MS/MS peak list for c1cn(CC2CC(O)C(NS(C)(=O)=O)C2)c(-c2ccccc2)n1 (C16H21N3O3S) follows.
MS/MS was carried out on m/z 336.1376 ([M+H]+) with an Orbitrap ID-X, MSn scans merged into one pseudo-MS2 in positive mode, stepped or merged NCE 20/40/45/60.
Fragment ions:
s [over 30%] | 145.076 [C9H9N2+] 336.138 [C16H22N3O3S+]
m [5 to 30%] | 42.034 [C2H4N+] 67.054 [C5H7+] 79.054 [C6H7+] 94.065 [C6H8N+] 96.081 [C6H10N+] 97.065 [C6H9O+] 104.049 [C7H6N+]
w [up to 5%] | 91.054 95.049 [C6H7O+] 108.012 [C2H6NO2S+]
